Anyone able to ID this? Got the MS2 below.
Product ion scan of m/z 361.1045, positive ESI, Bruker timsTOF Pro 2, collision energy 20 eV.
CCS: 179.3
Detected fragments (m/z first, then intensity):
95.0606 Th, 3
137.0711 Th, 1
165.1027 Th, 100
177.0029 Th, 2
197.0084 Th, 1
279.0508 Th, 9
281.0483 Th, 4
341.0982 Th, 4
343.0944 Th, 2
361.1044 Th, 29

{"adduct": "[M+H]+", "formula": "C15H16ClF3N4O", "smiles": "Cn1cc(C2OCCCC2Nc2ncc(C(F)(F)F)cc2Cl)cn1", "name": "3-chloro-N-[(2R,3S)-2-(1-methyl-1H-pyrazol-4-yl)oxan-3-yl]-5-(trifluoromethyl)pyridin-2-amine"}
